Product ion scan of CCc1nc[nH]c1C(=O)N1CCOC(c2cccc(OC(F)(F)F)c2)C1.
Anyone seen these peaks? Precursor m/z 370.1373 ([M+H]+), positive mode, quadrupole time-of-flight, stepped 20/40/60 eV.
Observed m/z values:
Intense at m/z 123.0558.
Moderate at m/z 95.0610; 166.0980; 248.0896; 370.1377.
Faint at m/z 108.0322; 141.0664; 230.0793.
Ion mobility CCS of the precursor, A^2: 181.5
